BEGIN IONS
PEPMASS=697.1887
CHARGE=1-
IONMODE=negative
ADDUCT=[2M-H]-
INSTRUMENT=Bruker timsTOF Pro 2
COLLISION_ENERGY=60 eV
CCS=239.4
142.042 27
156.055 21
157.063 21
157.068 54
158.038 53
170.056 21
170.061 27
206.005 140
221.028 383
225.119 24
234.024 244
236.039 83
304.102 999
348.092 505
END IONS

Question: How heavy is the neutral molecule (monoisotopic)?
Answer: 349.0984
Question: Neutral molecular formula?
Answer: C17H19NO5S
Question: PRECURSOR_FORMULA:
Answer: C34H37N2O10S2-
Question: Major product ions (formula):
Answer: 348.092 C17H18NO5S-; 304.102 C16H18NO3S-; 236.039 C11H10NO3S-; 234.024 C11H8NO3S-; 221.028 C11H9O3S-
Question: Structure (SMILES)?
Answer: COc1ccc(S(=O)(=O)N2CCC(C(=O)O)CC2)c2ccccc12
